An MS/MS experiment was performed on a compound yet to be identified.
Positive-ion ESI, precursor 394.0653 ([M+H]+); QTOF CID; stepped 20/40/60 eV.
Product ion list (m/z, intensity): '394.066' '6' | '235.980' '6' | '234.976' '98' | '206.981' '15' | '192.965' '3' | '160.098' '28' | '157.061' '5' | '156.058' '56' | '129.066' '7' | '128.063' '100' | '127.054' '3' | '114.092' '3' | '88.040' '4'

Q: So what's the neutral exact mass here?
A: 393.0576
Q: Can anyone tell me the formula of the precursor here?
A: C18H21BrNO4+
Q: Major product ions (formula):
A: 234.976 C11H8BrO+, 206.981 C10H8Br+, 160.098 C7H14NO3+, 156.058 C11H8O+, 128.063 C10H8+
Q: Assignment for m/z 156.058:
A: C11H8O+
Q: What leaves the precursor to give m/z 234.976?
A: C7H13NO3
Q: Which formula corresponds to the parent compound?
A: C18H20BrNO4
Q: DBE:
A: 9
Q: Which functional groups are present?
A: carboxylic acid, amide, benzene ring, aryl bromide
Q: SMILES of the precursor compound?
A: O=C(O)CN(C(=O)C1C2Cc3c(Br)cccc3C21)C1CCOCC1
